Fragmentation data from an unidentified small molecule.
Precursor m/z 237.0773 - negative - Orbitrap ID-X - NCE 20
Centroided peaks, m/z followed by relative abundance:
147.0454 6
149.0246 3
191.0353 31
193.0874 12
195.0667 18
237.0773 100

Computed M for [M-H]-: 237.0773 + 1.0073 = 238.0846
7 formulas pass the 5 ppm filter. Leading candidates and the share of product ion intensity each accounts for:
C13H18S2 -1.7 ppm, 0%
C8H10F4N4 +1.8 ppm, 0%
C12H14O5 +1.9 ppm, 100%
C10H16F2O2S +2.8 ppm, 92%
Fragment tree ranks C12H14O5 first (+1.9 ppm, RDBE 6).
Annotated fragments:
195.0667 C10H11O4-, loss of C2H2O
193.0874 C11H13O3-, loss of carbon dioxide (CO2)
191.0353 C10H7O4-, loss of ethanol (C2H6O)
149.0246 C8H5O3-, loss of C4H8O2
147.0454 C9H7O2-, loss of C3H6O3
Structural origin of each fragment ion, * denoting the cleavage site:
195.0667 *c1c(O)cc(O)cc1CC(=O)OCC
191.0353 *C(=O)Cc1cc(O)cc(O)c1C(C)=O
149.0246 *c1cc(O)cc(O)c1C(C)=O
Biosynthetic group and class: Polyketides > Aromatic polyketides
Which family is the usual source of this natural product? Pleosporaceae
Assigned: Curvulin / C12H14O5 / CCOC(=O)Cc1cc(O)cc(O)c1C(C)=O
Remember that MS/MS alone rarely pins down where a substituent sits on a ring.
